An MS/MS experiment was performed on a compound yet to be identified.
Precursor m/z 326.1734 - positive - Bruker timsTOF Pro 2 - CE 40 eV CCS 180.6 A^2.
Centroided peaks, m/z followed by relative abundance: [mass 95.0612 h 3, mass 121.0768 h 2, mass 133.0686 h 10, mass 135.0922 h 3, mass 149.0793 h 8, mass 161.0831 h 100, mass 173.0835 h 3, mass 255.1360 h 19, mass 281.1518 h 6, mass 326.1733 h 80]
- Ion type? [M+H]+
- MONOISOTOPIC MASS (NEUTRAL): 325.1651
- PRECURSOR_FORMULA: C16H20N7O+
- Which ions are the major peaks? 281.1518 C15H17N6+, 255.1360 C13H15N6+, 161.0831 C8H9N4+, 135.0922 C8H11N2+, 95.0612 C5H7N2+
- Peak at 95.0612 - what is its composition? C5H7N2+
- Losses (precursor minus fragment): CH3NO (formamide (or NH3 + CO)) to 281.1518
- what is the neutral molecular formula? C16H19N7O
- double_bond_equivalents: 11
- Substructure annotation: amide, pyridine, pyrrolidine, pyrazole
- Top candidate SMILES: Cn1cc(C2CN(c3ccnc4c3cnn4C)CC2C(N)=O)cn1
